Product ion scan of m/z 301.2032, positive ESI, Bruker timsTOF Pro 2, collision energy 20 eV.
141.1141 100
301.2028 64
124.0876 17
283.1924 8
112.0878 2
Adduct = [M+H]+
Formula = C17H24N4O
Smiles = CCn1cnnc1CCNC(=O)CC(C)c1ccccc1C
